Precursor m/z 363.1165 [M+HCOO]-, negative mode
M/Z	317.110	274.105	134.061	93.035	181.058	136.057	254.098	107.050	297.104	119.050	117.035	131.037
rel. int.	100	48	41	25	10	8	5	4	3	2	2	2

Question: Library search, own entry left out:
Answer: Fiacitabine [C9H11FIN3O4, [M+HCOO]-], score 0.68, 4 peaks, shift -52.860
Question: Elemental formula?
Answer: C17H16F2N2O2
Question: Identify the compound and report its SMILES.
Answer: O1CC(NC(=O)NCc2ccc(C(F)F)cc2)c2ccccc21
Question: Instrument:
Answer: Bruker timsTOF Pro 2
Question: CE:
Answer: stepped 20/40/60 eV
Question: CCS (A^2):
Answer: 187.5
